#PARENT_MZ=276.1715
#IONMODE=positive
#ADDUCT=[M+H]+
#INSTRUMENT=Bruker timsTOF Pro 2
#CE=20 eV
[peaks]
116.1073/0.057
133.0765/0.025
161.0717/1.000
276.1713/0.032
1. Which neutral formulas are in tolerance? C15H21N3O2 (+3.1 ppm), C8H18FN9O (+8.7 ppm), C12H25N3O2S (-9.2 ppm); 9 CHNOPSFCl formulas within 10 ppm
2. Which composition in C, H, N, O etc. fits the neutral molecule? C15H21N3O2
3. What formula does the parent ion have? C15H22N3O2+
4. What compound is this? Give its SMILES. Cc1ccc(-c2n[nH]cc2CNCC2(CCO)CC2)o1
